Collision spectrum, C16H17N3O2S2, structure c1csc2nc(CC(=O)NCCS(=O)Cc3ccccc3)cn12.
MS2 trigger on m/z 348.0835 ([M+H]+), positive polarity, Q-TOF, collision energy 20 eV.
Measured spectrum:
<Mz>165.012 195.046 208.055 257.029 259.026 330.073 348.084</Mz>
<RelativeIntensity>0.06 0.03 0.15 1.00 0.11 0.03 0.22</RelativeIntensity>
<label>"C7H5N2OS+" "C10H11O2S+" "C9H10N3OS+" "C9H11N3O2S2+" "" "C16H16N3OS2+" "C16H18N3O2S2+"</label>
Ion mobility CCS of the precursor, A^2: 176.1
